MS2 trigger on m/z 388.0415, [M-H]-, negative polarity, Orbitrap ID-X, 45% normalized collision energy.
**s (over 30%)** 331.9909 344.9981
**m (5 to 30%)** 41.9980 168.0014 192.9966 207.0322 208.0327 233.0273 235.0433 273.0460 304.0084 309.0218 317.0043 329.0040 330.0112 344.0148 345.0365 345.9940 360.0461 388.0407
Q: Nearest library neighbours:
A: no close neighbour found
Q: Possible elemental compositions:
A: C19H16ClNO4S (-0.2 ppm), C10H18ClFN5O4PS (-0.5 ppm), C14H17Cl2N5O2S (+2.0 ppm), C19H14Cl2FN3O (-2.6 ppm), C20H17ClFNS2 (+3.3 ppm); 93 CHNOPSFCl formulas within 5 ppm
Q: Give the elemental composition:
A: C19H14Cl2FN3O
Q: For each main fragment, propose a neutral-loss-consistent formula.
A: 360.0461 C18H13Cl2FN3-; 345.0365 C18H12Cl2FN2-; 344.9981 C17H8Cl2FN2O-
Q: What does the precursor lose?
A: CO (carbon monoxide) to 360.0461, CHNO (isocyanic acid) to 345.0365
Q: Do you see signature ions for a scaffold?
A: 41.9980 = cyanate
Q: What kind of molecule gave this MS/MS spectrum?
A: Harmala alkaloids
Q: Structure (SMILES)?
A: CC1Cc2c([nH]c3cc(Cl)c(F)cc23)C2(N1)C(=O)Nc1ccc(Cl)cc12
Q: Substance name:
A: Cipargamin
